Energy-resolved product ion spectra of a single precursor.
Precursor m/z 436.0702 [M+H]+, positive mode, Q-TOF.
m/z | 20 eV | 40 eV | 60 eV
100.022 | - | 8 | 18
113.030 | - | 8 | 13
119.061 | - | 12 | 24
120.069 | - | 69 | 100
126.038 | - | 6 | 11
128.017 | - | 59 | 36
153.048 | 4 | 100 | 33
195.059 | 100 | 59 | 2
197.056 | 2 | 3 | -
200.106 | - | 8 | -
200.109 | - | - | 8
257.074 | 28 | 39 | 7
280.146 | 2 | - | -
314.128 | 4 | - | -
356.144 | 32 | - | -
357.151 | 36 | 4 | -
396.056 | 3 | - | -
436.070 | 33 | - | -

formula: C19H22BrN3O2S
smiles: CC(=O)N(c1nc(CN2CC(C)Oc3cc(C)c(Br)cc32)cs1)C1CC1
